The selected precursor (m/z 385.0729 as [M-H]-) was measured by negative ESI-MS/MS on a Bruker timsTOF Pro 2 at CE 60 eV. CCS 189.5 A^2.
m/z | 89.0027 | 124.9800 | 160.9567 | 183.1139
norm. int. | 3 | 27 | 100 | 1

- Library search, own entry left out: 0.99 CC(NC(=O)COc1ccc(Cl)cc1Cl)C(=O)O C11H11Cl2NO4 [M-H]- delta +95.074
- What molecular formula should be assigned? C17H20Cl2N2O4
- What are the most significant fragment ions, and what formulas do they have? 160.9567 C6H3Cl2O-; 124.9800 C6H2ClO-
- Translate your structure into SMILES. O=C(O)C(C1CC1)N1CCN(C(=O)COc2ccc(Cl)cc2Cl)CC1
